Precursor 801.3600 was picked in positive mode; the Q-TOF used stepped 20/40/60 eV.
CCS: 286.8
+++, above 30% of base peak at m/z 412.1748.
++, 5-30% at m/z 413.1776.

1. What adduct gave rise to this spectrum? [2M+Na]+
2. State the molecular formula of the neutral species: C22H23N5O2
3. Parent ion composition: C44H46N10NaO4+
